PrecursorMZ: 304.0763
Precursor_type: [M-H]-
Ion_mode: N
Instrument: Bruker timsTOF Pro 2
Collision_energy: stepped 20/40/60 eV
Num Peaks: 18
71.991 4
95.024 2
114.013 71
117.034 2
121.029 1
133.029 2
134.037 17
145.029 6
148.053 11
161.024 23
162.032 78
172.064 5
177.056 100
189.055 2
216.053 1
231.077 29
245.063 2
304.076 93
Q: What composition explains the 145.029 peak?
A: C9H5O2-
Q: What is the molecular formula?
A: C14H15N3O3S
Q: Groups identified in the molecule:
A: amide, methoxy, benzene ring
Q: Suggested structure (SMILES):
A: COc1ccc2c(c1)CC(C(=O)Nc1nc(C)ns1)CO2
Q: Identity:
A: 6-methoxy-N-(3-methyl-1,2,4-thiadiazol-5-yl)-3,4-dihydro-2H-1-benzopyran-3-carboxamide
